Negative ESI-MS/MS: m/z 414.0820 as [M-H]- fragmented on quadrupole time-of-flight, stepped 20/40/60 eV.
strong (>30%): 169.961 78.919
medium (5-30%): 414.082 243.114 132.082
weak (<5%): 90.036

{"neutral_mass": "415.0895", "formula": "C20H22BrN3O2", "fragments": "243.114 C14H15N2O2-; 169.961 C6H5BrN-; 78.919 Br-", "smiles": "CN(CC(=O)Nc1ccc2c(c1)CCC2)CC(=O)Nc1ccccc1Br"}
